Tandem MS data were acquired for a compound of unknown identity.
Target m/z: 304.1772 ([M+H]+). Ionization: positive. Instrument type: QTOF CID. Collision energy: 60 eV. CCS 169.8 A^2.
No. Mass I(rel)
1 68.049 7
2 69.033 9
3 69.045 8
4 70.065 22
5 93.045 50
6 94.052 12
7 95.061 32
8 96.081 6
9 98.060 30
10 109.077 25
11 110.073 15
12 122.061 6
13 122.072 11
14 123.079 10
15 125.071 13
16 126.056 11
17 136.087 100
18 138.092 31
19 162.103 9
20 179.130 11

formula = C15H21N5O2
smiles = Cc1nccc(N2CCN(C(=O)C3CCN(C)C3=O)CC2)n1
